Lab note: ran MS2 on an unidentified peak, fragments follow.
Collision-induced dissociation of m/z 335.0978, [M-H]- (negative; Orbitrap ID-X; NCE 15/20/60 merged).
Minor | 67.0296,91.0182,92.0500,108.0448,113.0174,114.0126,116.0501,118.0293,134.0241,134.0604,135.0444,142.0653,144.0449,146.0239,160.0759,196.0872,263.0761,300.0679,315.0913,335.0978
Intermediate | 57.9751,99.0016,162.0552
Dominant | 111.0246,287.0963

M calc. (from [M-H]-): 335.0978 + 1.0073 = 336.1051 Da
There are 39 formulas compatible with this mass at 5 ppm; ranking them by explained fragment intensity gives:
C15H17FN4O2S -1.6 ppm, 100%
C18H16N4OS +1.8 ppm, 97%
C15H14F2N4O3 +5.0 ppm, 95%
C8H20ClF2N6O2P +2.6 ppm, 94%
The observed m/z 315.0913 matches C15H15N4O2S-, which is contained in C15H17FN4O2S and absent from C18H16N4OS.
Fragment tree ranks C15H17FN4O2S first (-1.6 ppm, RDBE 9).
Interpreting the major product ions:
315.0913 C15H15N4O2S-, loss of hydrogen fluoride (FH)
287.0963 C14H15N4OS-, loss of CHFO
263.0761 C12H12FN4S-, loss of C3H4O2
144.0449 C9H6NO-, loss of C6H10FN3OS
99.0016 C3H3N2S-, loss of C12H13FN2O2
Likely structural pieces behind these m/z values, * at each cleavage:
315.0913 *c1ccccc1OC(C)C(=O)NC1CN(c2nnc(C)s2)C1
99.0016 *c1nnc(C)s1
Annotation: Cc1nnc(N2CC(NC(=O)C(C)Oc3ccccc3F)C2)s1, C15H17FN4O2S
